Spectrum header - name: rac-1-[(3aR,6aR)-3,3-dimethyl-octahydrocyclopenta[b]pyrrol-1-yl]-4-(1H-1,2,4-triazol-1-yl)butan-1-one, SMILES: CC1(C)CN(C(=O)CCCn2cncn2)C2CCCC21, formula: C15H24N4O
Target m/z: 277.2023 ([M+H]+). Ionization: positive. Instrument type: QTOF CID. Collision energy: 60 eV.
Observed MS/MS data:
ProductMz, Intensity
67.054, 22
79.054, 51
81.070, 100
86.060, 66
95.086, 18
98.060, 97
140.106, 18
208.169, 26
